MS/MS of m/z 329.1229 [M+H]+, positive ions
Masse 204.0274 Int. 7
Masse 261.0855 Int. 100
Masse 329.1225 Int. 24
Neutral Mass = 328.1147
Candidate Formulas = C9H21N4O7P (+2.6 ppm), C14H15F3N4O2 (+2.8 ppm), C12H20N6OS2 (+4.9 ppm), C11H22ClFN4O2S (+6.2 ppm), C9H13F5N8 (-8.3 ppm); 59 CHNOPSFCl formulas within 10 ppm
Formula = C14H15F3N4O2
Precursor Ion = C14H16F3N4O2+
Rdbe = 8
Groups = amide, pyridine, imidazole, trifluoromethyl
Smiles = O=C(NCCCn1ccnc1)c1ccc(OCC(F)(F)F)nc1
Instrument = Bruker timsTOF Pro 2
Collision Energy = 20 eV
Ccs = 179.4
